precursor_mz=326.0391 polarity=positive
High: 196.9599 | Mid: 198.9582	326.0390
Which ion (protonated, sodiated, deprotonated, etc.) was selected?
[M+H]+
Give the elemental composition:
C14H16BrNO3
Main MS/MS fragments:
196.9599 C8H6BrO+
Output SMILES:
Cc1ccc(C(=O)N(CC(=O)O)CC2CC2)c(Br)c1
Instrument:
Bruker timsTOF Pro 2
CE:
20 eV
CCS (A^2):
162.8
